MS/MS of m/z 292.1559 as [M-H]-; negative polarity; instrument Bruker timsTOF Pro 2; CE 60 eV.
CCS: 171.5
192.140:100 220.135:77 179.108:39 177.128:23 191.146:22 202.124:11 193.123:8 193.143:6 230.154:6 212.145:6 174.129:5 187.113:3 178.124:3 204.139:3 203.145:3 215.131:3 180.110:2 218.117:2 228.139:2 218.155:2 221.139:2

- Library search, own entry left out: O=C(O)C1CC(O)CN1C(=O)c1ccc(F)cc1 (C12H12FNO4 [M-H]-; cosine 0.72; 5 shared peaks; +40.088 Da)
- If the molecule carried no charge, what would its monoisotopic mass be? 293.1627
- Top-ranked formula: C16H23NO4
- Functional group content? carboxylic acid, amide, alcohol, pyrrolidine
- Structure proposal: O=C(O)C1CC(O)CN1C(=O)C12CC3CC(CC(C3)C1)C2
